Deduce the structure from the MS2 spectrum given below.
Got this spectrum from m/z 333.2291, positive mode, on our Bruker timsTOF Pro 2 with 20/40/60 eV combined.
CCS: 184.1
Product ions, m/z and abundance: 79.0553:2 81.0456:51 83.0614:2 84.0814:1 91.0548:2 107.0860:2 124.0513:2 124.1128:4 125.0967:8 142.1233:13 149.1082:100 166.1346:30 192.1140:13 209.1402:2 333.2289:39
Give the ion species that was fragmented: [M+H]+
Calculate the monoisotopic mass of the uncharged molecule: 332.2212
Ion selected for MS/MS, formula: C18H29N4O2+
Assign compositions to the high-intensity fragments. 166.1346 C9H16N3+, 149.1082 C9H13N2+, 81.0456 C4H5N2+
Looking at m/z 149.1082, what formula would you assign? C9H13N2+
Determine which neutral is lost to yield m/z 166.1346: C9H13NO2
What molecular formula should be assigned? C18H28N4O2
How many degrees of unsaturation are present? 7
Which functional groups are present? urea, pyrazole
Structure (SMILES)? CC1(NC(=O)NCc2ccn(C3CCCC3)n2)CCOC1C1CC1
